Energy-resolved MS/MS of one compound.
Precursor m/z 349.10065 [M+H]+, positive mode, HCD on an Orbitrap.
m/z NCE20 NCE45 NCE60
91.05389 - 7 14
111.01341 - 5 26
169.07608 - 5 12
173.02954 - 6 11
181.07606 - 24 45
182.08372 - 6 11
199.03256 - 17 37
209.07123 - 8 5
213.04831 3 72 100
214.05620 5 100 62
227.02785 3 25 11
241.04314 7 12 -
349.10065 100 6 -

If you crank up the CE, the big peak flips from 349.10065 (C20H17N2O2S+) to 213.04831 (C12H9N2S+).
Peak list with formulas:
241.04314 C13H9N2OS+, 227.02785 C12H7N2OS+, 214.05620 C12H10N2S+, 213.04831 C12H9N2S+, 199.03256 C11H7N2S+, 91.05389 C7H7+
Write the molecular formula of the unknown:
C20H16N2O2S
Connectivity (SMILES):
Cc1ccc(OC(=O)c2cc3c(C)nn(-c4ccccc4)c3s2)cc1
